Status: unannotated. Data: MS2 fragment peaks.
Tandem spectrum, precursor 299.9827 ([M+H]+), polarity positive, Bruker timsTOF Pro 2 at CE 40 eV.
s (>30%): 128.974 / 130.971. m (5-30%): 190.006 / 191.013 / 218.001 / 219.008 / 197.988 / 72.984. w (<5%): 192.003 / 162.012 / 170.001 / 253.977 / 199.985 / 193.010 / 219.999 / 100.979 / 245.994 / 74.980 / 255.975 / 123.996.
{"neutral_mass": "298.9752", "precursor_ion": "C12H8Cl2NO4+", "fragments": "218.001 C11H5ClNO2+; 190.006 C10H5ClNO+; 128.974 C5H2ClO2+", "formula": "C12H7Cl2NO4", "rdbe": "9", "groups": "carboxylic acid; amide; benzene ring; furan; aryl chloride", "name": "3-chloro-5-(5-chlorofuran-2-amido)benzoic acid", "smiles": "O=C(O)c1cc(Cl)cc(NC(=O)c2ccc(Cl)o2)c1"}
